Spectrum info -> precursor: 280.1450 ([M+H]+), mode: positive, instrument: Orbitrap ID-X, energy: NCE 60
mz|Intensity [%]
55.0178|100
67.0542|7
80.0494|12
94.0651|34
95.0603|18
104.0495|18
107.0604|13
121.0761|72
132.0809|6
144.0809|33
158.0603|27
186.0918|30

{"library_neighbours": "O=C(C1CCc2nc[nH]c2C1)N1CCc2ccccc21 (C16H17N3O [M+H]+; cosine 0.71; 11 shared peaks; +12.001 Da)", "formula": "C17H17N3O", "fragments": "186.0918 C12H12NO+; 144.0809 C10H10N+; 121.0761 C7H9N2+; 94.0651 C6H8N+; 55.0178 C3H3O+", "class": "Organoheterocyclic compounds > Indoles and derivatives > N-alkylindoles", "groups": "ketone; benzene ring; indole; imidazole", "smiles": "C(=O)(c1cn(C)c2ccccc12)C1CCc2nc[nH]c2C1", "name": "Ramosetron"}
